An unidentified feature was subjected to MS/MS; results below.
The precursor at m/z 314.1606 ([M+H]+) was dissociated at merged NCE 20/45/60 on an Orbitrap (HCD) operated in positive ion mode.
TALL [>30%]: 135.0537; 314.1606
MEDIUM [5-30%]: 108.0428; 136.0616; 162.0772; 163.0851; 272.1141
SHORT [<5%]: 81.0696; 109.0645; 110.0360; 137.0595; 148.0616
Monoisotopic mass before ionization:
313.1539
Parent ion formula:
C16H20N5O2+
Which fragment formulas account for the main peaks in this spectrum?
272.1141 C13H14N5O2+, 163.0851 C7H9N5+, 135.0537 C5H5N5+
Which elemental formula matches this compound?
C16H19N5O2
Ring/double-bond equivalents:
10
SMILES:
CC(C)Oc1ccc(OCCn2cnc3c(N)ncnc32)cc1
